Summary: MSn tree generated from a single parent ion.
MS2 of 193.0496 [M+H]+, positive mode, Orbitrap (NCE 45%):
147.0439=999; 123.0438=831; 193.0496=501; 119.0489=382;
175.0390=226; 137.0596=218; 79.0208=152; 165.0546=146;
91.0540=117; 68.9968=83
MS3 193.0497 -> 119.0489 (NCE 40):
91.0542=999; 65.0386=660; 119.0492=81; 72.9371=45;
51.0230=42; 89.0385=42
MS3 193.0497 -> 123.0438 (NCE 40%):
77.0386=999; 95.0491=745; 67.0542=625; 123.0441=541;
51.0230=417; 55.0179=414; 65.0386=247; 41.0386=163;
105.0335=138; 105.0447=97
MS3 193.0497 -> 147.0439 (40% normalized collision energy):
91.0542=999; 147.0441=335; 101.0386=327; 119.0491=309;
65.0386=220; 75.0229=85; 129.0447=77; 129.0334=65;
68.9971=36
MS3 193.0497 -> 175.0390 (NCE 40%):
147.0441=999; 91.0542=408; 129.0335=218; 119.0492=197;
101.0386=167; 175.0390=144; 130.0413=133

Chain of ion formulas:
C10H9O4+ -(CH2O2)-> C9H7O2+
C10H9O4+ -(H2O)-> C10H7O3+
Q: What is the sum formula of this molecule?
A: C10H8O4
Q: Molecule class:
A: Benzenoids > Naphthalenes > Naphthols and derivatives
Q: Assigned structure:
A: Oc1cc(O)cc2cc(O)cc(O)c12
Q: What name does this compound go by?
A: 1,3,6,8-Tetrahydroxynaphthalene
Q: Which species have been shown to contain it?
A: Aspergillus fumigatus, Aspergillus flavus
